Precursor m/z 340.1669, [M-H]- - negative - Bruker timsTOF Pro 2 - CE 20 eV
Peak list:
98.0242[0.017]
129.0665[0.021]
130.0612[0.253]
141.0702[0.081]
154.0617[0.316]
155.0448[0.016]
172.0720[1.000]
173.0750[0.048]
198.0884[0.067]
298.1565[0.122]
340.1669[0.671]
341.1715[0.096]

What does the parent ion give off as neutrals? C2H2O (ketene) to 298.1565. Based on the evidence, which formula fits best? C19H23N3O3. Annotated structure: CC(=O)NCC(=O)NCC(=O)NC(C)Cc1ccc2ccccc2c1.
